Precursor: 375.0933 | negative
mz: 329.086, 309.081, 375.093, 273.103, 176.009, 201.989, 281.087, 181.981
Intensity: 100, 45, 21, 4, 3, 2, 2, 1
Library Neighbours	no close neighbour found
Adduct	[M+HCOO]-
Neutral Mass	330.0947
Formula	C15H17ClF2N2O2
Precursor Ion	C16H18ClF2N2O4-
Fragments	329.086 C15H16ClF2N2O2-, 309.081 C15H15ClFN2O2-, 273.103 C15H14FN2O2-, 176.009 C7H5ClF2N-
Smiles	O=C(NCc1cc(F)c(Cl)cc1F)NC1CC12CCOCC2
Instrument	Bruker timsTOF Pro 2
Collision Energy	20 eV
Ccs	183.9
